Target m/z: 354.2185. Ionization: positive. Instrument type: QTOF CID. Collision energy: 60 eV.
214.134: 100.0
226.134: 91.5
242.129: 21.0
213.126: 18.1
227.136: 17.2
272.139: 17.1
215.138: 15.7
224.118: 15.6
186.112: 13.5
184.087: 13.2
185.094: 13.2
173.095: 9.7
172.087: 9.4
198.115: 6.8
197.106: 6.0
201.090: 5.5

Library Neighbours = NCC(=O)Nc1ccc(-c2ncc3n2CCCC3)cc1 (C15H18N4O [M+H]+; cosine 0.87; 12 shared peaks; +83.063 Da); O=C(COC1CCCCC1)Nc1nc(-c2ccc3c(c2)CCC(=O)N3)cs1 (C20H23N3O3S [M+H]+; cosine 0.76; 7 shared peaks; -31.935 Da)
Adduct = [M+H]+
Candidate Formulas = C21H27N3O2 (+2.5 ppm), C13H31N5O4S (+4.4 ppm), C18H28F5N (-8.4 ppm), C19H26F3N3 (+9.5 ppm); 30 CHNOPSFCl formulas within 10 ppm
Formula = C21H27N3O2
Rdbe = 10
Smiles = O=C(COC1CCCCC1)Nc1cccc(-c2cn3c(n2)CCCC3)c1
Name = 2-(cyclohexyloxy)-N-(3-{5H,6H,7H,8H-imidazo[1,2-a]pyridin-2-yl}phenyl)acetamide
